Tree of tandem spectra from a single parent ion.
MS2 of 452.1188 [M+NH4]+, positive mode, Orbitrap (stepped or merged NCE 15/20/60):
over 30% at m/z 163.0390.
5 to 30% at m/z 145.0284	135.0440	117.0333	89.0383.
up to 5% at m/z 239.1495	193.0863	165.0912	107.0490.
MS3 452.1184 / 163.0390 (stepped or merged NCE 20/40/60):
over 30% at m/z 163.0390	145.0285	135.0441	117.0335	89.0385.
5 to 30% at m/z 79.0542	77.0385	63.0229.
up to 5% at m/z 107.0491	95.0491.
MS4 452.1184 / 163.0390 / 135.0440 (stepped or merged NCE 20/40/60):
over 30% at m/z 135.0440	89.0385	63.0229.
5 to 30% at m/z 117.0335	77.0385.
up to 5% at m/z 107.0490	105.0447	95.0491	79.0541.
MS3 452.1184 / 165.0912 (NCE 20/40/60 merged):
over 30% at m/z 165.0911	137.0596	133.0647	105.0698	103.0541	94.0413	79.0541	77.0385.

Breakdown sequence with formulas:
C20H22NO11+, minus C11H15NO8 gives C9H7O3+, minus CO gives C8H7O2+
Formula: C20H18O11
Class: Hydroxycinnamic acids and derivatives
Np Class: Shikimates and Phenylpropanoids > Phenylpropanoids (C6-C3) > Cinnamic acids and derivatives
Smiles: O=C(C=Cc1ccc(O)c(O)c1)OC(C(=O)O)C(O)(Cc1ccc(O)c(O)c1)C(=O)O
Name: Fukinolic acid
